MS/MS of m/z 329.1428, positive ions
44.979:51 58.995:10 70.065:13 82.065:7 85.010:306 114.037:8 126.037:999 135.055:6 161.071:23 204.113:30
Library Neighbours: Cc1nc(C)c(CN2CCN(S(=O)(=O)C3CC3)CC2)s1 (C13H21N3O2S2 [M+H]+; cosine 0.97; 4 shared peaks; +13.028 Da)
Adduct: [M+H]+
Candidate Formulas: C17H20N4OS (-0.8 ppm), C15H22FN2O3P (+1.0 ppm), C18H26Cl2O (-1.7 ppm), C13H23ClF2N2O3 (-3.1 ppm), C19H21ClN2O (+3.9 ppm); 22 CHNOPSFCl formulas within 5 ppm
Formula: C17H20N4OS
Fragments: 126.037 C6H8NS+
Smiles: Cc1nc(C)c(CN2CCN(c3nc4ccccc4o3)CC2)s1
Instrument: Orbitrap ID-X
Collision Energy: 60% (normalized)
